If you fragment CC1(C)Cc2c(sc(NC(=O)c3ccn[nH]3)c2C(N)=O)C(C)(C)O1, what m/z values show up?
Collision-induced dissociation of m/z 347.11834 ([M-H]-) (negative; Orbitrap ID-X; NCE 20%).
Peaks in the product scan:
(347.11618, 100)[C16H19N4O3S-] (329.10608, 11)[C16H17N4O2S-] (236.07413, 6)[C12H14NO2S-] (289.07507, 5)[C13H13N4O2S-] (178.03285, 3)[C9H8NOS-] (304.11096, 3)[C15H18N3O2S-] (271.06479, 2)[C13H11N4OS-]
